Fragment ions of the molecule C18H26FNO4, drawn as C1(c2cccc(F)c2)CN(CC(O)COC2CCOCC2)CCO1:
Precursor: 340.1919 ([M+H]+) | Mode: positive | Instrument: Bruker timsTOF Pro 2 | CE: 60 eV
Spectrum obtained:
Medium [5-30%]: m/z 77.0392 136.0562 147.0611 149.0637 194.0985
Tall [above 30% of base peak]: m/z 103.0547 109.0454 123.0611 135.0526 148.0563 150.0716 164.0874
